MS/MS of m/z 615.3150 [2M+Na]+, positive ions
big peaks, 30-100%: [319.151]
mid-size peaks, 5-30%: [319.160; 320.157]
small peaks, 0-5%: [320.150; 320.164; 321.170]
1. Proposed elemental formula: C17H20N4O
2. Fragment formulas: 319.151 C17H20N4NaO+
3. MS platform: Bruker timsTOF Pro 2
4. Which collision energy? 40 eV
5. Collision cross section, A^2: 259.8
